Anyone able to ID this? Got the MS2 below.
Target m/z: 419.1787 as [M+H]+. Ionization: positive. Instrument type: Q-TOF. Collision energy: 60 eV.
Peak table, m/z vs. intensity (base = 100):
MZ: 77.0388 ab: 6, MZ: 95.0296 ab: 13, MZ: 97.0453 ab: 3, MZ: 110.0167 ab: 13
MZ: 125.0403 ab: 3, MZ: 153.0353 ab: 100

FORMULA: C22H24F2N2O4
GROUPS: amide; methoxy; benzene ring; piperazine; aryl fluoride
SMILES: COc1ccc(C(=O)N2CC(C)N(C(=O)c3ccc(OC)cc3F)C(C)C2)c(F)c1
